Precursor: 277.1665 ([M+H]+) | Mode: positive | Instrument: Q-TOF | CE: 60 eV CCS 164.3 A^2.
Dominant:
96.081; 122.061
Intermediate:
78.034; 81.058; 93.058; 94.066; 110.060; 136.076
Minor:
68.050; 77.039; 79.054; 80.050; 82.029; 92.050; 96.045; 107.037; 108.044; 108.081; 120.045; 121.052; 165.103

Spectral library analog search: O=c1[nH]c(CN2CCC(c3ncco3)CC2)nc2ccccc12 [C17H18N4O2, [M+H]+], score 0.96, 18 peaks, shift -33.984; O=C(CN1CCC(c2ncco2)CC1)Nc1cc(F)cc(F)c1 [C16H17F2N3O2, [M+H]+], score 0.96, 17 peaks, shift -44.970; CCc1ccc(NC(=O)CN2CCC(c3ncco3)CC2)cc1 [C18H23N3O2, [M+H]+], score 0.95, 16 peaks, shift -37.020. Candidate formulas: C14H20N4O2 (+2.2 ppm), C13H25ClN2O2 (-4.5 ppm), C9H20F4N4O (+6.9 ppm); 8 CHNOPSFCl formulas within 10 ppm. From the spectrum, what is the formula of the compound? C14H20N4O2. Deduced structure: c1(C(C)C)noc(CN2CCC(c3ncco3)CC2)n1. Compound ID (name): 4-(1,3-oxazol-2-yl)-1-{[3-(propan-2-yl)-1,2,4-oxadiazol-5-yl]methyl}piperidine.
